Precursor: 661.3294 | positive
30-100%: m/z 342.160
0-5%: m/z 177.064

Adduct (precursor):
[2M+Na]+
If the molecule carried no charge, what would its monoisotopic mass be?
319.1696
Determine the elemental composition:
C17H22FN3O2
Instrument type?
Bruker timsTOF Pro 2
Energy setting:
stepped 20/40/60 eV
Collision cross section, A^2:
248.5
